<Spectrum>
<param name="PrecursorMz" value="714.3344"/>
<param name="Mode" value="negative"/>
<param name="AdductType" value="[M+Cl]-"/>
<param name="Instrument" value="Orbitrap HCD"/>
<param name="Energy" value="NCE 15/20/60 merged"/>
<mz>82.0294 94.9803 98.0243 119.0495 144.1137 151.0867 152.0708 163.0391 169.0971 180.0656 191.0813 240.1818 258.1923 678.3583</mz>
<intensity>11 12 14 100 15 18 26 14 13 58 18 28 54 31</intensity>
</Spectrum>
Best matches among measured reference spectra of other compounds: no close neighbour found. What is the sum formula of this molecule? C30H49N9O9. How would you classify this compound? Amino acids, peptides, and analogues. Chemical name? Thymopentin. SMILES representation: CC(C)C(NC(=O)C(CC(=O)O)NC(=O)C(CCCCN)NC(=O)C(N)CCCN=C(N)N)C(=O)NC(Cc1ccc(O)cc1)C(=O)O.
